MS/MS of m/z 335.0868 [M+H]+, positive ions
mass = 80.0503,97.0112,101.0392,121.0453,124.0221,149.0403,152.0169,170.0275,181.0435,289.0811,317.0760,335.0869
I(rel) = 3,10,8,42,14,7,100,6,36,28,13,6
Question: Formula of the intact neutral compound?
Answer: C16H15FN2O3S
Question: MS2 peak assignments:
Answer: 181.0435 C8H9N2OS+, 152.0169 C7H6NOS+, 121.0453 C8H6F+
Question: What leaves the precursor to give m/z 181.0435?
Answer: C8H7FO2
Question: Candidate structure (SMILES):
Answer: O=C(NCC(C(=O)O)c1ccc(F)cc1)c1csc(C2CC2)n1
Question: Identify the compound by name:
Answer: 3-[(2-cyclopropyl-1,3-thiazol-4-yl)formamido]-2-(4-fluorophenyl)propanoic acid
Question: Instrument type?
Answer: Bruker timsTOF Pro 2
Question: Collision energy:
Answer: stepped 20/40/60 eV
Question: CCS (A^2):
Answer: 176.1
